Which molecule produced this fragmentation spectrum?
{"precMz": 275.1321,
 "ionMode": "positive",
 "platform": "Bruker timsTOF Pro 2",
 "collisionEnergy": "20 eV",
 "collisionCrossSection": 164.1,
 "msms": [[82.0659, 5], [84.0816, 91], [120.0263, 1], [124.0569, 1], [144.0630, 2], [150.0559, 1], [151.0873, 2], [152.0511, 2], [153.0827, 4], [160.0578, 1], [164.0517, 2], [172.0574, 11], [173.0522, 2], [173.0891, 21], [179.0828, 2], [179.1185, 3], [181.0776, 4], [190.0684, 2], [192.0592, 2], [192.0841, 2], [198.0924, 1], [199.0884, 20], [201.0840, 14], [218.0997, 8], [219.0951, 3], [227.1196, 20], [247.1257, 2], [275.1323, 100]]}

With [M+H]+ as the ion type, we get M = 275.1321 - 1.0073 = 274.1248.
Formula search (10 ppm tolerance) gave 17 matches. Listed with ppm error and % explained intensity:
C13H20ClFN2O 0.0 ppm, 8%
C12H20FN2O2P +0.7 ppm, 28%
C11H16F2N4O2 +2.5 ppm, 53%
Consensus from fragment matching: C11H16F2N4O2 (+2.5 ppm error, RDBE 5).
Fragment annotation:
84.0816 C5H10N+, loss of C6H7F2N3O2; tetrahydropyridinium (piperidine type)
82.0659 C5H8N+, loss of C6H9F2N3O2
Fragment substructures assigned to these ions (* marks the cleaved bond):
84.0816 *C1CCNCC1
82.0659 *C1CCNCC1
Compound: CCOC(=O)c1nnn(C2CCNCC2)c1C(F)F; Formula: C11H16F2N4O2
